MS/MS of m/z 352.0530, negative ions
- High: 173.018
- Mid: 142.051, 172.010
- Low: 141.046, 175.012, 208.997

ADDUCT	[M-H]-
NEUTRAL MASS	353.0601
FORMULA	C15H16ClN3O3S
PRECURSOR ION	C15H15ClN3O3S-
RDBE	9
GROUPS	alcohol; urea; pyridine; thiophene; aryl chloride
SMILES	O=C(Nc1cccnc1-c1ccc(Cl)s1)NC1(CO)CCOC1
INSTRUMENT	Bruker timsTOF Pro 2
COLLISION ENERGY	40 eV
CCS	179.1
